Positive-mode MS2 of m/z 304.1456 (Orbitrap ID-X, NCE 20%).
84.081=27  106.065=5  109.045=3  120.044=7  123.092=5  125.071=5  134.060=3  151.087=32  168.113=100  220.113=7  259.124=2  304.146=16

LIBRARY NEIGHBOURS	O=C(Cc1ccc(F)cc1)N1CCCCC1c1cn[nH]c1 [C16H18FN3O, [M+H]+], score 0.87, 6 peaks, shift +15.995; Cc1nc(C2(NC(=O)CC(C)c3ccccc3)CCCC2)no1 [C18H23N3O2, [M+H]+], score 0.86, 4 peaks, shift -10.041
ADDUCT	[M+H]+
FORMULA	C16H18FN3O2
FRAGMENTS	220.113 C13H15FNO+, 168.113 C8H14N3O+, 151.087 C8H11N2O+, 120.044 C7H6NO+, 84.081 C5H10N+
DIAGNOSTIC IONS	109.045 = fluorobenzyl, 84.081 = tetrahydropyridinium (piperidine type)
GROUPS	amide; benzene ring; piperidine; aryl fluoride
NAME	1-[4-(5-AMINO-1,2-OXAZOL-3-YL)PIPERIDIN-1-YL]-2-(3-FLUOROPHENYL)ETHAN-1-ONE
SMILES	Nc1cc(C2CCN(C(=O)Cc3cccc(F)c3)CC2)no1
